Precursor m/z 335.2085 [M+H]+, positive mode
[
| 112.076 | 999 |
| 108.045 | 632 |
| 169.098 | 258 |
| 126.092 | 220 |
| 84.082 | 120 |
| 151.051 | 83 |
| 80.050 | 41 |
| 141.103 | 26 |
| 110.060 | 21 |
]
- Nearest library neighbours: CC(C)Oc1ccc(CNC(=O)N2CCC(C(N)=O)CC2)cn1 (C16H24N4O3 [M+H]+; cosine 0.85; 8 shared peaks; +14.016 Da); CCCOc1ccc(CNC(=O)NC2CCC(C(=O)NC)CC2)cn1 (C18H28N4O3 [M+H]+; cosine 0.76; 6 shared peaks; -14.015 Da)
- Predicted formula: C17H26N4O3
- Assign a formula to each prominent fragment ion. 169.098 C8H13N2O2+; 126.092 C7H12NO+; 112.076 C6H10NO+; 108.045 C6H6NO+; 84.082 C5H10N+
- Functional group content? amide; urea; pyridine; piperidine
- Annotated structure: CNC(=O)C1CCN(C(=O)NCc2ccc(OC(C)C)nc2)CC1
- MS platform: Bruker timsTOF Pro 2
- Energy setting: 40 eV
- Collision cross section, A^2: 177.1
